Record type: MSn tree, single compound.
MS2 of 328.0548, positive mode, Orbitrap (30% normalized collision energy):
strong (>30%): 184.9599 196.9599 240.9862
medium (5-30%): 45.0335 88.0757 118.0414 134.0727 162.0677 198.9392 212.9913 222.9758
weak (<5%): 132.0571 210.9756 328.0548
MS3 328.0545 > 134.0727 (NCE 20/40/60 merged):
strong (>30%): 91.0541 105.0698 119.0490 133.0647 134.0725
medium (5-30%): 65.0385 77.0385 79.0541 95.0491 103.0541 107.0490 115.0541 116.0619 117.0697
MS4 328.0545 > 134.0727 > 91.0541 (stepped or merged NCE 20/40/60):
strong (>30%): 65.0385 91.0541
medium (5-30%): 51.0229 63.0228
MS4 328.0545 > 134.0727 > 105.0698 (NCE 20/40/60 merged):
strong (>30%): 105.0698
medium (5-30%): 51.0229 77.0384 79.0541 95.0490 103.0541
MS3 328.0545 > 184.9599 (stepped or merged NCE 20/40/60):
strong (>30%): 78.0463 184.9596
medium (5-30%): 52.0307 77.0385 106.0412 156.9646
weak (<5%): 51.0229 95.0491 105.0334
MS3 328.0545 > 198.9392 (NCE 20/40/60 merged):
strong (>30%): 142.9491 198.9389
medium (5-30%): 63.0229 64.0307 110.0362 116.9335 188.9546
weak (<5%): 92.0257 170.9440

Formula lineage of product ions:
C14H19BrNO3+ -(C5H9BrNO2)-> C9H10O+ -(C2H3O)-> C7H7+
C14H19BrNO3+ -(C5H9BrNO2)-> C9H10O+ -(CHO)-> C8H9+
C14H19BrNO3+ -(C7H13NO2)-> C7H6BrO+
C14H19BrNO3+ -(C7H15NO)-> C7H4BrO2+
{"adduct": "[M+H]+", "formula": "C14H18BrNO3", "smiles": "CCCOc1ccc(Br)cc1C(=O)N1CCOCC1"}
